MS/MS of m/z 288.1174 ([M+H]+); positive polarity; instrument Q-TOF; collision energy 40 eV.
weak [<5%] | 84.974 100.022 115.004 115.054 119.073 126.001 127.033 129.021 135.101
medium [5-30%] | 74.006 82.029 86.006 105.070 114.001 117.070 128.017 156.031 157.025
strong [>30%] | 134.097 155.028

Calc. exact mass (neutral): 287.1092. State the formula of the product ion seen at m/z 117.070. C9H9+. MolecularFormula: C15H17N3OS. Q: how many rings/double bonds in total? 9. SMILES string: CNc1snc(C)c1C(=O)N1CCc2ccccc2C1.
